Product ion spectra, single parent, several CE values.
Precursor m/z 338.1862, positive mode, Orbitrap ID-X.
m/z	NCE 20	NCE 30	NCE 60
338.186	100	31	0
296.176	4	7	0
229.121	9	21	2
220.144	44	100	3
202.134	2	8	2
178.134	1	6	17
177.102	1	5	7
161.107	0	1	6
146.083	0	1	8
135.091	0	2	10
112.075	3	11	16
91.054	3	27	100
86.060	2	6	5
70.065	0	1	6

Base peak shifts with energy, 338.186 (C20H24N3O2+) first, then 91.054 (C7H7+) at the top of the ramp.
{"adduct": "[M+H]+", "formula": "C20H23N3O2", "smiles": "c1cccc(NC(=O)Cc2ccccc2)c1N1CCN(C(C)=O)CC1"}
